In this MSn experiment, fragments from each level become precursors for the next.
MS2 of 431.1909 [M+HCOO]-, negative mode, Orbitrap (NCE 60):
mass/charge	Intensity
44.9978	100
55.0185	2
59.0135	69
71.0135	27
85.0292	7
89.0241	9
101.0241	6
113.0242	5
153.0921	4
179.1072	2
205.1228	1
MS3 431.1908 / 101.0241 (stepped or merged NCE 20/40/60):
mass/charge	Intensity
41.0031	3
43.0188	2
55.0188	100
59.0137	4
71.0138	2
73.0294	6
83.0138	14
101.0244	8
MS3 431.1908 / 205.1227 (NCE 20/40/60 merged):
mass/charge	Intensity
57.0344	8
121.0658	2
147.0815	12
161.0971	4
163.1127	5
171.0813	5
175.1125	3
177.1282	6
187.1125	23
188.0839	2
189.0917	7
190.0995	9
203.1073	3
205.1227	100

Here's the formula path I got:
C20H31O10-, minus C16H26O7 gives C4H5O3-
C20H31O10-, minus C7H14O8 gives C13H17O2-
FORMULA: C19H30O8
SMILES: OC1C(O)C(CO)OC(OC(C=CC2C(C)=CC(=O)CC2(C)C)CO)C1O
REPORTED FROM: Opuntia ficus-indica
